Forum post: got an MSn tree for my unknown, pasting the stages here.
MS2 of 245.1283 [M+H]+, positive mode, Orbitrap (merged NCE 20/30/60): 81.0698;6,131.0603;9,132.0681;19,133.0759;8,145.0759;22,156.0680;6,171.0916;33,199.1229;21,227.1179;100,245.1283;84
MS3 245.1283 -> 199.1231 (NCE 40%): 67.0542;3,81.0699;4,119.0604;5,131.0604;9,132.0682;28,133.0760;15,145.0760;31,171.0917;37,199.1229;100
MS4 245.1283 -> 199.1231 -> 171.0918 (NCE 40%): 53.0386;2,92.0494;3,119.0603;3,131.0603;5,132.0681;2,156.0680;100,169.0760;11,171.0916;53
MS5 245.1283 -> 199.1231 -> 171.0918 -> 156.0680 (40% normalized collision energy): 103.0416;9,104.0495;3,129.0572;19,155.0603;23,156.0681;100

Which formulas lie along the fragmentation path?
C14H17N2O2+ -(CH2O2)-> C13H15N2+ -(C2H4)-> C11H11N2+ -(CH3)-> C10H8N2+
- What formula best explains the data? C14H16N2O2
- Can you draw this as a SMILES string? O=C(O)C1CCCCC1c1nc2ccccc2[nH]1
